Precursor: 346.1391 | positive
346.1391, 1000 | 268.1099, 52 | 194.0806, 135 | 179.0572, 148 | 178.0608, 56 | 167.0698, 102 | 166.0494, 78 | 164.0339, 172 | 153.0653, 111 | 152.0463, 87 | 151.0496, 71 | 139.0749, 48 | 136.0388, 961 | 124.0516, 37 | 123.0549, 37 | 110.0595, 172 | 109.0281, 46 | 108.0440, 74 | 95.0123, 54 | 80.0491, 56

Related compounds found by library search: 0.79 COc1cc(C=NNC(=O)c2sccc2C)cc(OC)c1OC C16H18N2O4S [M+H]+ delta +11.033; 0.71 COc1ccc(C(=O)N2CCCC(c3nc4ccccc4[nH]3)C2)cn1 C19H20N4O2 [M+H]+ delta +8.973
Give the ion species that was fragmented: [M+H]+
Formula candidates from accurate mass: C14H23ClF3NO3 (-0.1 ppm), C17H19N3O5 (-1.9 ppm), C10H24FN5O3S2 (+4.0 ppm), C11H24ClN3O7 (+4.5 ppm); 30 CHNOPSFCl formulas within 5 ppm
From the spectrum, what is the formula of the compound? C17H19N3O5
Canonical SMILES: COc1cc(OC)c(OC)cc1C=NNC(=O)c1ccc(=O)n(C)c1
Instrument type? Orbitrap ID-X
CE: NCE 20/30/60 merged
